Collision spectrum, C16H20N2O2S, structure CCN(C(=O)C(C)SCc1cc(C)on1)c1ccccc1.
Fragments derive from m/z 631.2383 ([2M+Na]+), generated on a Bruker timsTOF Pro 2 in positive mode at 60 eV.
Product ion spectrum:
  128.0601=23
  134.0967=61 <C9H12N+>
  156.0486=106 <C7H10NOS+>
  198.0892=73 <C11H13NNaO+>
  327.1141=999 <C16H20N2NaO2S+>
CCS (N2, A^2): 246.7
